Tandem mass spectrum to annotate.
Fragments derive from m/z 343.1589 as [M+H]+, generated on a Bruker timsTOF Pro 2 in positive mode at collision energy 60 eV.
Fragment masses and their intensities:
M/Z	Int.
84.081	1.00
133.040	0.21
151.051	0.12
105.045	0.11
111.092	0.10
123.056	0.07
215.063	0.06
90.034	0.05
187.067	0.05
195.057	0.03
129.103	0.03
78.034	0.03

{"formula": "C15H20F2N4O3", "smiles": "CC1CCNC(=O)C1NC(=O)NCc1ccnc(OCC(F)F)c1"}
